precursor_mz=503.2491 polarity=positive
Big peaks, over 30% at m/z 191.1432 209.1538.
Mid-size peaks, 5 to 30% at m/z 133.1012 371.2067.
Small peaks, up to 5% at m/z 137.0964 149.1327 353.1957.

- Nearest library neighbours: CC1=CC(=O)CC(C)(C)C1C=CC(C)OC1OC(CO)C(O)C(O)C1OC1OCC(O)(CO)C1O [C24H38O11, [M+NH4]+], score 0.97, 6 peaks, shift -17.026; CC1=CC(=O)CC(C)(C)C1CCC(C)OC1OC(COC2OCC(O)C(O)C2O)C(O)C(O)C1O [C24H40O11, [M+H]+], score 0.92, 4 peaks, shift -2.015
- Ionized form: [M+H]+
- Give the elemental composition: C24H38O11
- Chemical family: Lipids and lipid-like molecules > Fatty Acyls > Fatty acyl glycosides
- Does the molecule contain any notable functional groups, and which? ketone, alcohol, glycoside
- Output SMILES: CC1=CC(=O)CC(C)(C)C1C=CC(C)OC1OC(COC2OCC(O)C(O)C2O)C(O)C(O)C1O
- Chemical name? Eriojaposide A
- Which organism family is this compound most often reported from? Rosaceae
- Instrument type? Orbitrap ID-X
- Which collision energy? NCE 15
